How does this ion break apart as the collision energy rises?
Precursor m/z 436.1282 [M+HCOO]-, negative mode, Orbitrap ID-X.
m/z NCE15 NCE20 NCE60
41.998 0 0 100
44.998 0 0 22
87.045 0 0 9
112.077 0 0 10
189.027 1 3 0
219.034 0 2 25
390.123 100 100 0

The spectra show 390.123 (C19H21ClN3O4-) as the strongest signal at low energy, with 41.998 (CNO-) taking its place at high energy.
Q: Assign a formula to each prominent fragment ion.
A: 390.123 C19H21ClN3O4-, 219.034 C11H8ClN2O-, 112.077 C6H10NO-, 41.998 CNO-
Q: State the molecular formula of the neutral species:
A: C19H22ClN3O4
Q: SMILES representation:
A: COCC1(O)CCN(C(=O)Nc2ccnc(Oc3ccccc3Cl)c2)CC1
